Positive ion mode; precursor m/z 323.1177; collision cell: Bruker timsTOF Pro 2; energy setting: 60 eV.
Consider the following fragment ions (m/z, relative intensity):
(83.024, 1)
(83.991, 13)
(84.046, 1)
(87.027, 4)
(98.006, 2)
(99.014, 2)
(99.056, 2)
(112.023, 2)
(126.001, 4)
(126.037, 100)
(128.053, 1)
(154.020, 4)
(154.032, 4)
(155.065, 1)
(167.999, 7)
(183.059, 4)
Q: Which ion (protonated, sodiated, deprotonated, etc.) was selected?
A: [M+H]+
Q: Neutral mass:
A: 322.1100
Q: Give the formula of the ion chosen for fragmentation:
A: C14H19N4O3S+
Q: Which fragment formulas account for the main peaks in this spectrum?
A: 183.059 C8H11N2OS+, 167.999 C6H4N2O2S+, 154.032 C7H8NOS+, 154.020 C6H6N2OS+, 126.037 C6H8NS+, 126.001 C5H4NOS+, 83.991 C3H2NS+
Q: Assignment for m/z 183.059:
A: C8H11N2OS+
Q: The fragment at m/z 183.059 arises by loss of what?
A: C6H8N2O2
Q: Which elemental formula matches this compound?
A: C14H18N4O3S
Q: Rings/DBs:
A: 8
Q: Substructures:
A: amide, morpholine, thiazole
Q: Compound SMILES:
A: CCCc1ncc(C(=O)N2CCOCC2c2nnc(C)o2)s1
